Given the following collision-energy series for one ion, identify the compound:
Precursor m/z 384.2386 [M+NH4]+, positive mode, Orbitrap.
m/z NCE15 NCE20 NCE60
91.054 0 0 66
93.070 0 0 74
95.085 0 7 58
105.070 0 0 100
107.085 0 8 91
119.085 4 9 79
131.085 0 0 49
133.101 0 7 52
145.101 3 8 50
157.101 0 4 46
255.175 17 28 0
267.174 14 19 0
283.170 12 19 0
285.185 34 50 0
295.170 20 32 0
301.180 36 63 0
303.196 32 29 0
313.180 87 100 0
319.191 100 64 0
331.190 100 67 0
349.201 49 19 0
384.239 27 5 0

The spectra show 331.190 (C20H27O4+) as the strongest signal at low energy, with 105.070 (C8H9+) taking its place at high energy.
1. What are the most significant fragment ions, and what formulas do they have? 349.201 C20H29O5+, 331.190 C20H27O4+, 319.191 C19H27O4+, 313.180 C20H25O3+, 303.196 C19H27O3+, 301.180 C19H25O3+, 295.170 C20H23O2+, 285.185 C19H25O2+
2. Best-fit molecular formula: C20H30O6
3. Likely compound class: Dihydrofurans / Furanones
4. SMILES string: O1CC12C(O)C(O)CC1C(C)(CCC3=CC(O)OC3=O)C(C)CCC12C
5. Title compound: challenge-230
